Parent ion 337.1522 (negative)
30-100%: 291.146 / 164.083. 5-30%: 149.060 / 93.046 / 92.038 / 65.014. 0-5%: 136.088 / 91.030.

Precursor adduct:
[M+HCOO]-
What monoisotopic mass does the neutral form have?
292.1535
Which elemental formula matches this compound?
C14H20N4O3
Main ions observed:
291.146 C14H19N4O3-; 164.083 C8H10N3O-; 149.060 C7H7N3O-; 93.046 C5H5N2-; 92.038 C5H4N2-; 65.014 C3HN2-
What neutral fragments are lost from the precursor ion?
CH2O2 (formic acid from the adduct) to 291.146
Resolved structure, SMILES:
CN(C)C(=O)c1cc(NC(=O)NC2(C)CCOC2)ccn1
MS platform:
Orbitrap ID-X, MSn scans merged into one pseudo-MS2
Energy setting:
merged NCE 15/20/40/60
